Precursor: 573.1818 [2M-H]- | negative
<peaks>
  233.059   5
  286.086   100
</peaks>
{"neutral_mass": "287.0940", "formula": "C11H17N3O4S", "fragments": "286.086 C11H16N3O4S-", "instrument": "Bruker timsTOF Pro 2", "collision_energy": "20 eV", "ccs": "224.9"}
